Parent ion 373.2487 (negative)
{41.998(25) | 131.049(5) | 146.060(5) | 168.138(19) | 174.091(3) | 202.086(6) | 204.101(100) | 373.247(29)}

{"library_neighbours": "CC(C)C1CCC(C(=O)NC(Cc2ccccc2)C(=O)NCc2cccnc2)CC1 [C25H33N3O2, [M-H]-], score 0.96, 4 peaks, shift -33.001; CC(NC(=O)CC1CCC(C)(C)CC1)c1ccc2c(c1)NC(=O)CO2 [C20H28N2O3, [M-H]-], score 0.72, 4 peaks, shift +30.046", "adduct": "[M-H]-", "neutral_mass": "374.2569", "candidate_formulas": "C17H35ClN6O (-0.3 ppm), C20H36F2N2S (-2.0 ppm), C22H34N2O3 (-2.6 ppm), C18H30N8O (+4.6 ppm); 11 CHNOPSFCl formulas within 5 ppm", "formula": "C22H34N2O3", "fragments": "204.101 C12H14NO2-; 202.086 C12H12NO2-; 168.138 C10H18NO-; 131.049 C9H7O-; 41.998 CNO-", "smiles": "CC(CO)NC(=O)C(Cc1ccccc1)NC(=O)C1CCC(C(C)C)CC1", "instrument": "Orbitrap ID-X", "collision_energy": "stepped or merged NCE 20/30/60"}
